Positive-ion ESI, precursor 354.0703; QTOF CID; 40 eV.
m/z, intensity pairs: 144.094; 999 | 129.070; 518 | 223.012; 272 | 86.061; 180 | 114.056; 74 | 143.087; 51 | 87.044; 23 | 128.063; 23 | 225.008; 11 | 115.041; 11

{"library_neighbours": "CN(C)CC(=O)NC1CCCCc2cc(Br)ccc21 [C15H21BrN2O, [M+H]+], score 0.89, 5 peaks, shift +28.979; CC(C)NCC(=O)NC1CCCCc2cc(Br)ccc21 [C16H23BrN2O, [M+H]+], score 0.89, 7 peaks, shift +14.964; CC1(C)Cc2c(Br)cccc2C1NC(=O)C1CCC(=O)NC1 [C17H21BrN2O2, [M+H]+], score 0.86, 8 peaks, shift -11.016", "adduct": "[M+H]+", "neutral_mass": "353.0627", "formula": "C16H20BrNO3", "precursor_ion": "C16H21BrNO3+", "smiles": "CC(C)(C(=O)O)C(=O)NC1CCCCc2cc(Br)ccc21", "name": "2-({2-bromo-6,7,8,9-tetrahydro-5H-benzo[7]annulen-5-yl}carbamoyl)-2,2-dimethylacetic acid"}
